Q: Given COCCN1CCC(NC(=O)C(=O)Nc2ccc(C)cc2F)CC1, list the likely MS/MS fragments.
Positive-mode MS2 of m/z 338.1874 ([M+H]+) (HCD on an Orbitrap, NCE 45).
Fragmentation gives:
55.054 (4.9) (C4H7+)
56.049 (7.5) (C3H6N+)
58.065 (9.3) (C3H8N+)
59.049 (17.4) (C3H7O+)
67.054 (4.8) (C5H7+)
82.065 (5.8) (C5H8N+)
84.081 (15.3) (C5H10N+)
88.075 (11.7) (C4H10NO+)
105.033 (4.6)
110.096 (19.3) (C7H12N+)
114.091 (4.5) (C6H12NO+)
117.057 (4.2) (C8H7N+)
130.065 (49.8)
142.123 (49.6) (C8H16NO+)
153.102 (100.0) (C8H13N2O+)
158.096 (16.6)
185.129 (46.4) (C9H17N2O2+)
186.092 (9.2)
242.105 (4.9) (C14H14N2O2+)
